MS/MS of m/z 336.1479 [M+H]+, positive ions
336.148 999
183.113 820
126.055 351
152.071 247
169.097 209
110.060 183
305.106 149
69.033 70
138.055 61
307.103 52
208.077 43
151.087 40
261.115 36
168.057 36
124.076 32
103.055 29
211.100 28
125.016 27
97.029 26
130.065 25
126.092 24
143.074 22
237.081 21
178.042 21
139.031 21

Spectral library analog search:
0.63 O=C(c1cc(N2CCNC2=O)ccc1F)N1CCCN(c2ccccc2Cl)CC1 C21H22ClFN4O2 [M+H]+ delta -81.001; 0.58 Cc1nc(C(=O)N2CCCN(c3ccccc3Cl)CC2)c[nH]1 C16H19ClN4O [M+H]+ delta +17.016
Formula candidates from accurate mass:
C17H22ClN3O2 (+1.7 ppm), C11H23F2NO8 (+4.3 ppm), C10H16F3N9O (-7.1 ppm), C18H25NOS2 (+8.6 ppm); 49 CHNOPSFCl formulas within 10 ppm
Anyone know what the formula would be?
C17H22ClN3O2
Any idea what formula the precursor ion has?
C17H23ClN3O2+
Label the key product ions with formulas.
305.106 C16H18ClN2O2+; 183.113 C9H15N2O2+; 169.097 C8H13N2O2+; 152.071 C8H10NO2+; 138.055 C7H8NO2+; 126.055 C6H8NO2+; 110.060 C6H8NO+; 69.033 C4H5O+
Structure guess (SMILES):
CNC(=O)C1(C(=O)N2CCN(C)C(c3ccccc3Cl)C2)CC1
Which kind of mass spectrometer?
Bruker timsTOF Pro 2
Collision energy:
stepped 20/40/60 eV
Collision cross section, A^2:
174.6
